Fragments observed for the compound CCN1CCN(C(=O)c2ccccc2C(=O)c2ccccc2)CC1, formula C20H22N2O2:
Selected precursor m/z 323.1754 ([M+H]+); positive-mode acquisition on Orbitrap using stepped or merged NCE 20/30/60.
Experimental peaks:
BIG PEAKS [>30%]: 209.0598
MID-SIZE PEAKS [5-30%]: 152.0622	153.0698	323.1758
SMALL PEAKS [<5%]: 107.0490	135.0801
